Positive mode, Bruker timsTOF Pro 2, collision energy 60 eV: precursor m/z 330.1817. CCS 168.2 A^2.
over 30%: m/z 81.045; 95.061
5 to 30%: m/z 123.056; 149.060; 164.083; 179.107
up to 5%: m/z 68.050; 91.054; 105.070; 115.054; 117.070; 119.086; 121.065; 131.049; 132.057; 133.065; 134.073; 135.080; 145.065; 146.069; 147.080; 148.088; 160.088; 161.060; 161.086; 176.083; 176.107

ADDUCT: [M+H]+
FORMULA: C18H23N3O3
SMILES: COc1cc2c(cc1OC)CCN(C(=O)CCc1c[nH]cn1)CC2
